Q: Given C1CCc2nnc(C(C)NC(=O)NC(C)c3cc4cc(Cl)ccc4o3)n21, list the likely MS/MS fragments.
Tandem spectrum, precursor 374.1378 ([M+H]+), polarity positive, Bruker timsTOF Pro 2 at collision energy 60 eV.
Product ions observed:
* 82.0400: 9 (C3H4N3+)
* 108.0559: 11 (C5H6N3+)
* 110.0715: 100 (C5H8N3+)
* 115.0544: 22 (C9H7+)
* 116.0622: 26 (C9H8+)
* 136.0873: 60 (C7H10N3+)
* 144.0572: 17
* 179.0258: 13 (C10H8ClO+)
CCS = 184.4
